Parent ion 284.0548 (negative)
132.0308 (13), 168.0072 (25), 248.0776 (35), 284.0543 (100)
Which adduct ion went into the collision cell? [M-H]-
Which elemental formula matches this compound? C10H12ClN5O3
Assigned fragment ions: 248.0776 C10H10N5O3-; 168.0072 C5H3ClN5-; 132.0308 C5H2N5-
Class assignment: Purine 2-deoxyribonucleosides
Annotated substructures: alcohol, imidazole, pyrimidine, aryl chloride
Output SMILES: Nc1nc(Cl)nc2c1ncn2C1CC(O)C(CO)O1
Name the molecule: Cladribine
Instrument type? Orbitrap ID-X
CE: 20% (normalized)
